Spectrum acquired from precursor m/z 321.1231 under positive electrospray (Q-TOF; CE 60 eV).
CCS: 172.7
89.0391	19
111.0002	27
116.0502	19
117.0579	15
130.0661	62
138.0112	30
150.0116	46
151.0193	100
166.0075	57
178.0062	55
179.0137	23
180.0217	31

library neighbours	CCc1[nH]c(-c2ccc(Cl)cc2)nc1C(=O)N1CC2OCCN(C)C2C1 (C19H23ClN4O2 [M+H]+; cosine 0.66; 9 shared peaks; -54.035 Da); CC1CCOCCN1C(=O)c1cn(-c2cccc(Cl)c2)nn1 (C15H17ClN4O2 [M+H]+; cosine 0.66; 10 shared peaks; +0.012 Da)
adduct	[M+H]+
formula	C14H17ClN6O
precursor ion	C14H18ClN6O+
smiles	Cn1nnc(CNc2ccc(Cl)cc2C(=O)N2CCCC2)n1
name	4-chloro-N-[(2-methyl-2H-1,2,3,4-tetrazol-5-yl)methyl]-2-(pyrrolidine-1-carbonyl)aniline
